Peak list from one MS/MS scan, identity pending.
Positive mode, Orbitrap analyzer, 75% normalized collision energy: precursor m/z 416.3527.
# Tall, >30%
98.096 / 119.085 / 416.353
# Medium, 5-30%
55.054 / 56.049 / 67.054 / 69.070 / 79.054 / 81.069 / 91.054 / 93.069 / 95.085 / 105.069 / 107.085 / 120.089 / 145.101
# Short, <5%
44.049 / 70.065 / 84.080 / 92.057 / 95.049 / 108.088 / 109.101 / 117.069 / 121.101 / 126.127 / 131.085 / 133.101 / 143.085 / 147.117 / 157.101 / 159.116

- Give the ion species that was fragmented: [M+H]+
- Predicted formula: C27H45NO2
- Inferred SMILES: C1C(C)CCC2C(C)C3CCC4C(CC5C4CC(O)C4CC(O)CCC45C)C3CN12
- Identify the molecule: Hupehenine
